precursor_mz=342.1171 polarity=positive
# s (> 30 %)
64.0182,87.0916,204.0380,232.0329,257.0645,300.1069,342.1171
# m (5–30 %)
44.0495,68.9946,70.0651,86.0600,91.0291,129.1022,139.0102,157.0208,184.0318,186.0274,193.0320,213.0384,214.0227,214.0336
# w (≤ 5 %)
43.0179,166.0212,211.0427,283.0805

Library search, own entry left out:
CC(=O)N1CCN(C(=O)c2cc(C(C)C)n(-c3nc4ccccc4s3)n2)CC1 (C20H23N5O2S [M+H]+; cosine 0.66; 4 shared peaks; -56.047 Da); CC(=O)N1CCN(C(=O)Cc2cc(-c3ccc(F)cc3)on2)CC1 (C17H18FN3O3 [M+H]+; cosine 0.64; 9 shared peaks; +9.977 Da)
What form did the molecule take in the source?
[M+H]+
Elemental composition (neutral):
C14H14F3N5O2
Fragment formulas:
300.1069 C12H13F3N5O+; 257.0645 C10H8F3N4O+; 214.0227 C8H3F3N3O+; 87.0916 C4H11N2+; 64.0182 C4H2N+
Which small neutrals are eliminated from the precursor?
C2H2O (ketene) to 300.1069
Can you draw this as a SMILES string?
CC(=O)N1CCN(C(=O)c2cncc3[nH]c(C(F)(F)F)nc23)CC1
Instrument:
Orbitrap ID-X, MSn scans merged into one pseudo-MS2
CE:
merged NCE 20/30/40/60
